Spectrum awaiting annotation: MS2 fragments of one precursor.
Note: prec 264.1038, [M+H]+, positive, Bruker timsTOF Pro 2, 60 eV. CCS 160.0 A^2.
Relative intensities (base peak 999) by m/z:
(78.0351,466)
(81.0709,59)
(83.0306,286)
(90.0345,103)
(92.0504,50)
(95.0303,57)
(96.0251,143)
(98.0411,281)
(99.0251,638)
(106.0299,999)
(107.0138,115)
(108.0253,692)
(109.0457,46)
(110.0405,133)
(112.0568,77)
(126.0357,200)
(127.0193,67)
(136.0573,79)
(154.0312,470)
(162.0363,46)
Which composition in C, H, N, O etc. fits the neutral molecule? C14H14FNO3. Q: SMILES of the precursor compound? O=C(CC1C=CCC1)Nc1cc(C(=O)O)ccc1F.
